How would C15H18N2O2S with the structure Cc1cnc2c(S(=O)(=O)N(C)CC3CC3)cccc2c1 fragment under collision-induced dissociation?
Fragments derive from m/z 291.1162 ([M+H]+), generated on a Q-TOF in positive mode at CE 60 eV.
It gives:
89.0391   6; 115.0551   100; 116.0530   18; 130.0660   2; 140.0503   8; 141.0580   8; 142.0662   19; 143.0734   11
CCS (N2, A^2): 164.7
